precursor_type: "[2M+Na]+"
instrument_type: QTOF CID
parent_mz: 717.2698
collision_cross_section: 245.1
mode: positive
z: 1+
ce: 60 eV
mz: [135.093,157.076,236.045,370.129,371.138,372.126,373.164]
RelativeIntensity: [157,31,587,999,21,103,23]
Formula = C18H22ClN3O2
Smiles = COc1cccc(Cl)c1CC(=O)N(C)C1CCCc2c1cnn2C
